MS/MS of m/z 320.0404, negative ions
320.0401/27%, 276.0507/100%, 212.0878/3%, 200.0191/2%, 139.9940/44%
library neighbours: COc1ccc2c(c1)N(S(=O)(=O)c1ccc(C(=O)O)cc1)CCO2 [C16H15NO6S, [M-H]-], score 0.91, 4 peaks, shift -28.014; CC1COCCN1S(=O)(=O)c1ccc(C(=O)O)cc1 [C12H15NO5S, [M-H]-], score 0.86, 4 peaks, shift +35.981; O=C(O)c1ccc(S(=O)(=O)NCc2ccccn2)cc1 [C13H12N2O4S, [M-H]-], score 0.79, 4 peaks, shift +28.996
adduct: [M-H]-
candidate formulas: C15H12FNO4S (+1.8 ppm), C9H16N5O2PS2 (-2.0 ppm), C13H14F3NOS2 (+2.4 ppm); 79 CHNOPSFCl formulas within 10 ppm
formula: C15H12FNO4S
fragments: 276.0507 C14H11FNO2S-; 139.9940 C6H4O2S-
neutral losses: CO2 (carbon dioxide) to 276.0507
smiles: O=C(O)c1ccc(S(=O)(=O)N2CCc3ccc(F)cc32)cc1
instrument: Bruker timsTOF Pro 2
collision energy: 20 eV
ccs: 173.1
